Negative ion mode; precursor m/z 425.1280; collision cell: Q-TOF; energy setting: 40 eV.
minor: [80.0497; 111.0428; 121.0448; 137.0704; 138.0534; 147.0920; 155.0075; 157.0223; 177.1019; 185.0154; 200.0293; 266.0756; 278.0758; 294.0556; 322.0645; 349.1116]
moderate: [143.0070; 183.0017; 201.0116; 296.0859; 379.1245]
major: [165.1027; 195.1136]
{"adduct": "[M+HCOO]-", "precursor_ion": "C20H23ClFN2O5-", "formula": "C19H22ClFN2O3", "smiles": "O=C(NC1CC1)C1CC2OCCC2N1C(=O)CCc1ccc(Cl)c(F)c1"}
